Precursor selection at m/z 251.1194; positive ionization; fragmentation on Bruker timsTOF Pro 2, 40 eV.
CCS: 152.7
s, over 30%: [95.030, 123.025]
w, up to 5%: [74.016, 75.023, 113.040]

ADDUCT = [M+H]+
FORMULA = C13H15FN2O2
FRAGMENTS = 123.025 C7H4FO+, 95.030 C6H4F+, 75.023 C6H3+
RDBE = 7
SMILES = CC1CN(C(=O)c2ccc(F)cc2)CC1C(N)=O
